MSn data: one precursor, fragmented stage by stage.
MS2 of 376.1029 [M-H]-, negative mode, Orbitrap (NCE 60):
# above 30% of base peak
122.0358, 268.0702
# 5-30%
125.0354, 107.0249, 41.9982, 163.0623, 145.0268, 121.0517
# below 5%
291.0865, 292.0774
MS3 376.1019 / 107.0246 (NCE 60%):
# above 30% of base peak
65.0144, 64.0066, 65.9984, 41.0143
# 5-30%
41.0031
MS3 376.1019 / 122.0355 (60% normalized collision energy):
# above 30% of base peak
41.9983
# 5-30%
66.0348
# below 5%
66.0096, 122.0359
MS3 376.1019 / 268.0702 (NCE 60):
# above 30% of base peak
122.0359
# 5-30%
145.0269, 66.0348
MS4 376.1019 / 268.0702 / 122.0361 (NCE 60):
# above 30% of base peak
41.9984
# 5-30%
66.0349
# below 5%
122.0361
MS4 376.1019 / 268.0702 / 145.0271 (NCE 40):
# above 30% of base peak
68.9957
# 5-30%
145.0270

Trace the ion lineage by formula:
C17H13F3N5O2-, minus C12H10F3N3O gives C5H3N2O-
C17H13F3N5O2-, minus C12H9F3N2O gives C5H4N3O-
C17H13F3N5O2-, minus C5H4N2O gives C12H9F3N3O-, minus C7H5F3 gives C5H4N3O-
C17H13F3N5O2-, minus C5H4N2O gives C12H9F3N3O-, minus C5H5N3O gives C7H4F3-
formula: C17H14F3N5O2
smiles: Cc1cc(NC(=O)c2cccc(C(F)(F)F)c2)n(-c2nc(=O)cc(C)[nH]2)n1
